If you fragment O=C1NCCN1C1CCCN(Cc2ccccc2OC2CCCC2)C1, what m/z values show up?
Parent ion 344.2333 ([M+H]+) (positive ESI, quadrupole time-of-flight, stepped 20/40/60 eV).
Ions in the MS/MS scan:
m/z 344.2340 | 100 = C20H30N3O2+ / 107.0499 | 98 = C7H7O+ / 77.0394 | 12 = C6H5+ / 175.1123 | 12 = C12H15O+ / 79.0548 | 7 = C6H7+ / 276.1713 | 3 = C15H22N3O2+ / 170.1294 | 3 = C8H16N3O+.
CCS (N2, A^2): 181.4
